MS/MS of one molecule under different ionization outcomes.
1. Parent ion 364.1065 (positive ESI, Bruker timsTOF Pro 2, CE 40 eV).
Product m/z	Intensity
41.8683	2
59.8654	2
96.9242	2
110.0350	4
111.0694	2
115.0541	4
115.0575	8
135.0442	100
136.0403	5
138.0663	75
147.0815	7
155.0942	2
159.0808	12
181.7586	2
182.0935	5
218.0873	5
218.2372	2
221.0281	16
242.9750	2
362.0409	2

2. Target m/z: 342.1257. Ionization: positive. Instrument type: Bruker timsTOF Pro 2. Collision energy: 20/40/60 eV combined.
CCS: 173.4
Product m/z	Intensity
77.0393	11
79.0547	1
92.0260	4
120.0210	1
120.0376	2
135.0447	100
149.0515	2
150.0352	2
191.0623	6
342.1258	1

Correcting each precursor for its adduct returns 341.1173 from 364.1065 as [M+Na]+; 341.1184 from 342.1257 as [M+H]+.
Formula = C18H16FN3O3
Fragments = from the [M+Na]+ precursor, 135.0442 C8H7O2+, 110.0350 C4H4N3O+
Smiles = COc1ccccc1C(=O)NC(c1noc(C)n1)c1ccccc1F
